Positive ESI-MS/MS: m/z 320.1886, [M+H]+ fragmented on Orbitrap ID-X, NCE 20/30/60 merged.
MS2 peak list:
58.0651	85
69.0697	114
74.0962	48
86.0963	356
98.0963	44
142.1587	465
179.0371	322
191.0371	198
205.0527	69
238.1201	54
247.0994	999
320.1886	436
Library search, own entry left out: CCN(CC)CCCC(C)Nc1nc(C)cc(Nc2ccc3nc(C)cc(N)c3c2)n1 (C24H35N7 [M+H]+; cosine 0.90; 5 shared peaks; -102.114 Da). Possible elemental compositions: C18H26ClN3 (-0.6 ppm), C16H30FNS2 (+3.0 ppm), C14H27FN3O2P (-3.7 ppm); 8 CHNOPSFCl formulas within 5 ppm. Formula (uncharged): C18H26ClN3. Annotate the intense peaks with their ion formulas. 247.0994 C14H16ClN2+, 142.1587 C9H20N+, 86.0963 C5H12N+. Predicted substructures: tertiary amine, benzene ring, pyridine, aryl chloride. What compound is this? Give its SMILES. CCN(CC)CCCC(C)Nc1ccnc2cc(Cl)ccc12. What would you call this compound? Chloroquine.
